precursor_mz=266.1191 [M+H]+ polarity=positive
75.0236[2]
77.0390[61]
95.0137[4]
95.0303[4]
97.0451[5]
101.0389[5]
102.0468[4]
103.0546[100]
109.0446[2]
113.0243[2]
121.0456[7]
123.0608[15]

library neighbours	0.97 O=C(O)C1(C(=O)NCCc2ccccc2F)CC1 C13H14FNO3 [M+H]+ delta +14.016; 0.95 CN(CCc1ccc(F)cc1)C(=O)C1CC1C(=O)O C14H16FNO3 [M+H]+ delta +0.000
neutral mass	265.1114
candidate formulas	C14H16FNO3 (+1.5 ppm), C11H21Cl2N3 (+2.2 ppm), C12H18F3NS (+2.3 ppm), C12H13F2N5 (-7.8 ppm); 17 CHNOPSFCl formulas within 10 ppm
formula	C14H16FNO3
precursor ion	C14H17FNO3+
fragments	123.0608 C8H8F+, 103.0546 C8H7+, 77.0390 C6H5+
rdbe	7
groups	carboxylic acid; amide; benzene ring; aryl fluoride
smiles	CN(CCc1ccc(F)cc1)C(=O)C1(C(=O)O)CC1
instrument	Bruker timsTOF Pro 2
collision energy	60 eV
ccs	154.3
